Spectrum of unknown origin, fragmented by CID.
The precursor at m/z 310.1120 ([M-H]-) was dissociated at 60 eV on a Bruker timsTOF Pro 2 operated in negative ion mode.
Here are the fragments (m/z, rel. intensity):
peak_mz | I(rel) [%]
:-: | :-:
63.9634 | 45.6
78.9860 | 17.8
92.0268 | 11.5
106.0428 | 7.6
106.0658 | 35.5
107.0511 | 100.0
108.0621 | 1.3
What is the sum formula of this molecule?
C15H21NO4S
Substructure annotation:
amide, benzene ring
Output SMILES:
Cc1cccc(OC(C)C(=O)NC2(C)CCS(=O)(=O)C2)c1
